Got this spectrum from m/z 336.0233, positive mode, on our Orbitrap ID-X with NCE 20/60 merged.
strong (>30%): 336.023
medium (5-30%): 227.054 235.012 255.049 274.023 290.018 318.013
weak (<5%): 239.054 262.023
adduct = [M+H]+
formula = C16H8ClF2NO3
smiles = c1cc(F)ccc1-n1cc(C(=O)O)c(=O)c2cc(F)c(Cl)cc21
